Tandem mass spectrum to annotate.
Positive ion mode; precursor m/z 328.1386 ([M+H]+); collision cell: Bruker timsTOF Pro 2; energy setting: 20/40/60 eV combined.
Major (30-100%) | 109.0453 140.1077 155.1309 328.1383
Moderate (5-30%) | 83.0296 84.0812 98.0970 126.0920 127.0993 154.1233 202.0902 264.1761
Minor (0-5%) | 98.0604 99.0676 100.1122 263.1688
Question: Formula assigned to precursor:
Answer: C16H23FNO3S+
Question: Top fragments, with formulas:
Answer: 155.1309 C9H17NO+, 140.1077 C8H14NO+, 126.0920 C7H12NO+, 109.0453 C7H6F+, 84.0812 C5H10N+
Question: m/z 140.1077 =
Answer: C8H14NO+
Question: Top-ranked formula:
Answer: C16H22FNO3S
Question: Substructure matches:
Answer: amide; sulfone; benzene ring; piperidine; aryl fluoride
Question: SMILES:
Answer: CC1CCN(C(=O)C(C)S(=O)(=O)Cc2cccc(F)c2)CC1
